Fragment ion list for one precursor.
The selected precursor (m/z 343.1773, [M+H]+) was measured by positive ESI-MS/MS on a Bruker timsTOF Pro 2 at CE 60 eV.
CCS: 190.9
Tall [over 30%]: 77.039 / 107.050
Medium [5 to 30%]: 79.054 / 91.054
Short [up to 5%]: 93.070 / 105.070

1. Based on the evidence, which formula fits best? C18H22N4O3
2. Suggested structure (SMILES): CC(C)COc1cccc(Cn2cnc3c2c(=O)n(C)c(=O)n3C)c1
